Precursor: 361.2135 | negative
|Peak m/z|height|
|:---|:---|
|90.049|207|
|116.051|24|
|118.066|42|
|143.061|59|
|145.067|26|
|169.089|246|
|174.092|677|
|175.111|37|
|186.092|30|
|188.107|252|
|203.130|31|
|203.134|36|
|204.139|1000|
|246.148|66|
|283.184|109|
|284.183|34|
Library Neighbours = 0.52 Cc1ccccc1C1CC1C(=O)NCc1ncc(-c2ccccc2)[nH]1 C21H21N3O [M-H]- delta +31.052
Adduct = [M-H]-
Neutral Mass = 362.2206
Formula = C20H30N2O4
Precursor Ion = C20H29N2O4-
Groups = carboxylic acid; amide; tertiary amine; benzene ring; morpholine
Smiles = CC1CN(Cc2ccc(C(=O)NC(C)(C)CCC(=O)O)cc2)CC(C)O1
Instrument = Bruker timsTOF Pro 2
Collision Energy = 60 eV
Ccs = 205.8
